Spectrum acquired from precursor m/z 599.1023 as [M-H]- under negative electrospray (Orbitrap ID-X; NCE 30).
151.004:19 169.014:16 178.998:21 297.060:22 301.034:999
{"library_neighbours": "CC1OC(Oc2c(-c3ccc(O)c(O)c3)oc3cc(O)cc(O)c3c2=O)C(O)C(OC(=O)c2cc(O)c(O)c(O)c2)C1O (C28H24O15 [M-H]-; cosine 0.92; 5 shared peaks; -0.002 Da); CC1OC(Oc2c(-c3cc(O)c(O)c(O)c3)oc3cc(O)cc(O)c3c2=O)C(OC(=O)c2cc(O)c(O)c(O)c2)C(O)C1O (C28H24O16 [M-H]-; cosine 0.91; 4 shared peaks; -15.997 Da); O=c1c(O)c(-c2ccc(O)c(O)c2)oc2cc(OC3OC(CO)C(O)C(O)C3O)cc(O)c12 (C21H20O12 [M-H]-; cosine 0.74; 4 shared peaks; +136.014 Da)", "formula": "C28H24O15", "class": "Flavonoid glycosides", "np_class": "Shikimates and Phenylpropanoids / Flavonoids / Flavonols", "smiles": "CC1OC(Oc2c(-c3ccc(O)c(O)c3)oc3cc(O)cc(O)c3c2=O)C(OC(=O)c2cc(O)c(O)c(O)c2)C(O)C1O", "name": "2''-O-Galloylquercitrin", "main_family": "Polygonaceae"}
